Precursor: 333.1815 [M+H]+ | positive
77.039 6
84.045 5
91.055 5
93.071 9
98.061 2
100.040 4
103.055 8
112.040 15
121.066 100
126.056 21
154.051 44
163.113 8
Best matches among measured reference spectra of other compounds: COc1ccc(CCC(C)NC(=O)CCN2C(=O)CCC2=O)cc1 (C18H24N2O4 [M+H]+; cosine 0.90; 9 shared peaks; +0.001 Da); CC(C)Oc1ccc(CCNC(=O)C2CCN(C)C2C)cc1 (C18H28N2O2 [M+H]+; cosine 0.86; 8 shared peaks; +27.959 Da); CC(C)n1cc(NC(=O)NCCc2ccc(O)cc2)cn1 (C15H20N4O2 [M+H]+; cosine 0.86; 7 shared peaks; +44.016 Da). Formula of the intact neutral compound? C18H24N2O4. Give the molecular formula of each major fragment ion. 154.051 C7H8NO3+, 126.056 C6H8NO2+, 121.066 C8H9O+, 112.040 C5H6NO2+, 93.071 C7H9+. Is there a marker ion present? 91.055 = benzyl/tropylium, 77.039 = phenyl. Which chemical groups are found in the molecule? amide, imide, benzene ring. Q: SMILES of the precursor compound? CC(C)Oc1ccc(CCNC(=O)CCN2C(=O)CCC2=O)cc1. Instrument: Bruker timsTOF Pro 2. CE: 40 eV. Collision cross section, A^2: 179.8.
